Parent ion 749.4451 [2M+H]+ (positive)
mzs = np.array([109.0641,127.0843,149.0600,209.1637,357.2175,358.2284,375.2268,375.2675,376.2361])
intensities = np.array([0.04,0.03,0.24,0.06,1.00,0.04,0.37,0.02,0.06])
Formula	C21H30N2O4
Groups	amide; alcohol; benzene ring; piperidine
Smiles	CCOc1ccc(C(=O)N2CCC(NC(=O)CC3(O)CCCC3)CC2)cc1
Instrument	Bruker timsTOF Pro 2
Collision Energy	40 eV
Ccs	287.7
